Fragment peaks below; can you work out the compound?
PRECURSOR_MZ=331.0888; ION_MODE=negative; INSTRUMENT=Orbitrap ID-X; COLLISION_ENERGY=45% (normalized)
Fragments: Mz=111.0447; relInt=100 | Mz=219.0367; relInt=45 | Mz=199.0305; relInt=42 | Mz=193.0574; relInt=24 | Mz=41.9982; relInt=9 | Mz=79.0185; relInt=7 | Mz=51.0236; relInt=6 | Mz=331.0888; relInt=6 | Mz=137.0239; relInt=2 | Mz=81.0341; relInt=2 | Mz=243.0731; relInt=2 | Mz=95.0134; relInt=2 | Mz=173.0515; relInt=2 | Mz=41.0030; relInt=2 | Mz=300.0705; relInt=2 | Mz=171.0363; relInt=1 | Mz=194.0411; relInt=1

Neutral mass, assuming [M-H]-: 331.0888 + 1.0073 = 332.0961 Da.
Tolerance 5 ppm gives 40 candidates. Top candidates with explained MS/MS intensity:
C14H21ClN2O3S -0.2 ppm, 100%
C11H16N4O8 -2.2 ppm, 100%
C17H14F2N2O3 -3.5 ppm, 100%
C8H16F3N6O3P -3.9 ppm, 100%
C12H20N4O3S2 -4.8 ppm, 99%
Fragments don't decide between C17H14F2N2O3 and C11H16N4O8 here. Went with C17H14F2N2O3 (-3.5 ppm, RDBE 11).
Breaking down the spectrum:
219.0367 C14H4FN2-, loss of C3H9FO3
193.0574 C10H7F2N2-, loss of C7H6O3
111.0447 C6H7O2-, loss of C11H6F2N2O
79.0185 C5H3O-, loss of C12H10F2N2O2
41.9982 CNO-, loss of C16H13F2NO2; cyanate
Observed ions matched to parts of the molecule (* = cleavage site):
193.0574 *Nc1cc(C)nc2c(F)cc(F)cc12
111.0447 *c1ccc(COC)o1
79.0185 *Cc1ccc(*)o1
Superclass/class: Organoheterocyclic compounds > Quinolines and derivatives > Haloquinolines
On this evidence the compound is N-(6,8-difluoro-2-methylquinolin-4-yl)-5-(methoxymethyl)furan-2-carboxamide (C17H14F2N2O3), SMILES COCc1ccc(C(=O)Nc2cc(C)nc3c(F)cc(F)cc23)o1.
